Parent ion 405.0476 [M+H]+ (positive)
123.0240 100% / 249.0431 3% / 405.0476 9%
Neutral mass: 404.0398
Which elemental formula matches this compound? C19H14ClFN2O3S
Assigned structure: COc1ccc(-n2ccnc(SCC(=O)c3ccc(F)cc3)c2=O)cc1Cl
Instrument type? Orbitrap ID-X
Which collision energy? 20% (normalized)
